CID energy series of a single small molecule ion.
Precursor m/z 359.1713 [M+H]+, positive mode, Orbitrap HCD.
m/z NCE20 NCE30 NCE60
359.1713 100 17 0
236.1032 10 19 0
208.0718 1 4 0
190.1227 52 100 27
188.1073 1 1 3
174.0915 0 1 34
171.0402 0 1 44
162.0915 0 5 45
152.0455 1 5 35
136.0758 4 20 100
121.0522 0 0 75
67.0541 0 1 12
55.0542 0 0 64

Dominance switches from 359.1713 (C18H23N4O4+) to 136.0758 (C8H10NO+) across the collision energy range.
Fragments: 236.1032 C11H14N3O3+; 190.1227 C12H16NO+; 174.0915 C11H12NO+; 162.0915 C10H12NO+; 152.0455 C6H6N3O2+; 136.0758 C8H10NO+; 121.0522 C7H7NO+; 67.0541 C5H7+
Formula: C18H22N4O4
Smiles: COc1ccccc1N1CCC(NC(=O)c2cn(C)c(=O)[nH]c2=O)CC1
